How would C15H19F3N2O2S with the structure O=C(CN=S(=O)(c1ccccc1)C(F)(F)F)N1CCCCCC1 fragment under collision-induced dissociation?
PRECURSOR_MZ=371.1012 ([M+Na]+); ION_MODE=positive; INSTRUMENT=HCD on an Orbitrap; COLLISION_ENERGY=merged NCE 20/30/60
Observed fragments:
95.0598  6 / 149.0039  6 / 176.0141  8 <C7H7NNaOS+> / 177.0997  12 / 225.0668  100 <C8H14N2NaO2S+> / 371.1007  23 <C15H19F3N2NaO2S+>
